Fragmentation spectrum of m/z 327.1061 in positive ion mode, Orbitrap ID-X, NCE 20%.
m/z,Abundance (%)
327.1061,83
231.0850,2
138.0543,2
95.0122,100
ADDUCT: [M+H]+
FORMULA: C14H13F3N4O2
GROUPS: amide; piperazine; furan; trifluoromethyl
SMILES: c1cc(C(F)(F)F)nnc1N1CCN(C(=O)c2ccoc2)CC1
